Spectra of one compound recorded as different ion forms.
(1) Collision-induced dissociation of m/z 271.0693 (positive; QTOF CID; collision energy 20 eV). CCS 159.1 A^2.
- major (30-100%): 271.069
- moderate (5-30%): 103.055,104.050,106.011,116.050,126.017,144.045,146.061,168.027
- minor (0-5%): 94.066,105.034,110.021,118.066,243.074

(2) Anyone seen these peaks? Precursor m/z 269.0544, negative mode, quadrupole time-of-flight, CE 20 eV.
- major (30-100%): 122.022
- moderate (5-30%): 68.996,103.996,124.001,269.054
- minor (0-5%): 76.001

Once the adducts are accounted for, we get 270.0620 from 271.0693 as [M+H]+, 270.0617 from 269.0544 as [M-H]-.
FORMULA: C12H9F3N2O2
FRAGMENTS: from the [M-H]- precursor, 124.001 C3HF3NO-, 68.996 CF3-
SMILES: O=C(NCC(F)(F)F)c1cc(-c2ccccc2)no1
